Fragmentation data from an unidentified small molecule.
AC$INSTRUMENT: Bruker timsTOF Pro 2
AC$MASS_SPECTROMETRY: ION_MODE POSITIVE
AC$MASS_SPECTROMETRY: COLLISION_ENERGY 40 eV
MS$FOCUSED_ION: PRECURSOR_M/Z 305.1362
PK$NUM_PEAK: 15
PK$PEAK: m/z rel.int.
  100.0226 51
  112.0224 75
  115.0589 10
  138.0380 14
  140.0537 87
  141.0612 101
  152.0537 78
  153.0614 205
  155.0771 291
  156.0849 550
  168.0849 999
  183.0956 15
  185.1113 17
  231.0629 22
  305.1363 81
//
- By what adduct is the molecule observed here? [M+H]+
- What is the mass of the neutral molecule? 304.1279
- Elemental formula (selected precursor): C13H25N2O2S2+
- Which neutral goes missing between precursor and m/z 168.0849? C4H11NO2S
- What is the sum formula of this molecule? C13H24N2O2S2
- RDBE: 3
- Can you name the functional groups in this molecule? sulfonamide; thiazole
- Structural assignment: CCCCS(=O)(=O)NCCc1nc(C(C)(C)C)cs1
